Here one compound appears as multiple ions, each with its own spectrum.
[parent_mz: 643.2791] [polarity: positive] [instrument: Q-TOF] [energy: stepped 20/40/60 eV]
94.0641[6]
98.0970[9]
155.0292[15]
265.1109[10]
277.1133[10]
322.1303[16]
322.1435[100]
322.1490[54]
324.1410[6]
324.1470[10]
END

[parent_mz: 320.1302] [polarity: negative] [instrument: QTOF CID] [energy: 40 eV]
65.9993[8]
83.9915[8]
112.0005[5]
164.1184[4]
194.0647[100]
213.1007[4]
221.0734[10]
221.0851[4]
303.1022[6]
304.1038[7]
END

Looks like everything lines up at 321.1359 from 643.2791 as [2M+H]+, 321.1375 from 320.1302 as [M-H]- neutral.
Which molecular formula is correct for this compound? C13H19N7OS. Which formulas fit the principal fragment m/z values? from the [M-H]- precursor, 304.1038 C12H14N7OS-, 83.9915 C3H2NS-. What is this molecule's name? 2-(4-{3-[(1H-1,2,3,4-tetrazol-5-yl)methyl]piperidine-1-carbonyl}-1,3-thiazol-2-yl)ethan-1-amine. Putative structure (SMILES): NCCc1nc(C(=O)N2CCCC(Cc3nnn[nH]3)C2)cs1.
